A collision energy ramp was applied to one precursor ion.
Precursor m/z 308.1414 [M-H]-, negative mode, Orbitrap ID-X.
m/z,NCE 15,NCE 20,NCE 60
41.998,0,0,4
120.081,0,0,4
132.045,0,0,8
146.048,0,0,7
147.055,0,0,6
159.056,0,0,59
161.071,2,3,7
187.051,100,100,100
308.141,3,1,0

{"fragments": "187.051 C10H7N2O2-, 159.056 C9H7N2O-", "formula": "C18H19N3O2", "smiles": "Cc1ccc(NC(=O)Cn2c(C)cc(C)c(C#N)c2=O)cc1C"}
